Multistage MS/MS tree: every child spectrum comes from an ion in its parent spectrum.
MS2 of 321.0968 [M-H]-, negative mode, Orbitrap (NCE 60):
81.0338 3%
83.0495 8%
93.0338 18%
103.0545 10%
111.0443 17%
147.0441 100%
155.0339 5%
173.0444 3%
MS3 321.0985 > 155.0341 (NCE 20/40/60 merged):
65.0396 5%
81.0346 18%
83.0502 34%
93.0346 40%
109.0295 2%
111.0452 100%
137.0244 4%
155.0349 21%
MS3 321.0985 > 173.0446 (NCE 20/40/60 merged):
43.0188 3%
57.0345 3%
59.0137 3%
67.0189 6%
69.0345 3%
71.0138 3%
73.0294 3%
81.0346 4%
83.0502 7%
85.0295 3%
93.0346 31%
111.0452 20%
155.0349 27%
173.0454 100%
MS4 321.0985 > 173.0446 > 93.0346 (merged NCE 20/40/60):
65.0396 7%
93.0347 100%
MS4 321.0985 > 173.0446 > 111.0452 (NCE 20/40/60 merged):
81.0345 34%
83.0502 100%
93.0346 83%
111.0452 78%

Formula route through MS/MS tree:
C16H17O7- -(C9H10O3)-> C7H7O4-
C16H17O7- -(C9H8O2)-> C7H9O5- -(CH4O4)-> C6H5O-
C16H17O7- -(C9H8O2)-> C7H9O5- -(CH2O3)-> C6H7O2-
{"formula": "C16H18O7", "smiles": "C(=Cc1ccccc1)C(=O)OC1CC(O)(C(=O)O)CC(O)C1O", "name": "5-O-Cinnamoylquinic acid"}
